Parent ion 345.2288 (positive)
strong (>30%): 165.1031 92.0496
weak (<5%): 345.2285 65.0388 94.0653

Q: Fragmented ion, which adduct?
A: [M+H]+
Q: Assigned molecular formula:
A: C19H28N4O2
Q: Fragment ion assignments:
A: 165.1031 C9H13N2O+, 92.0496 C6H6N+
Q: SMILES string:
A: CCn1cc(C2OCCCC2CN(CCO)Cc2cccnc2)cn1
Q: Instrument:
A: Bruker timsTOF Pro 2
Q: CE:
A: stepped 20/40/60 eV
Q: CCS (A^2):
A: 177.9
